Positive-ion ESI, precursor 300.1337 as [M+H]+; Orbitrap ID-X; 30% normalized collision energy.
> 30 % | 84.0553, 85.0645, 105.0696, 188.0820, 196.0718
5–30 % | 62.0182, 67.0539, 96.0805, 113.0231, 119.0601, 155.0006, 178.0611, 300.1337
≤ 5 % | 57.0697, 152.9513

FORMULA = C16H17N3O3
SMILES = CC(c1ccccc1)n1ccc(NC(=O)C2(C(=O)O)CC2)n1
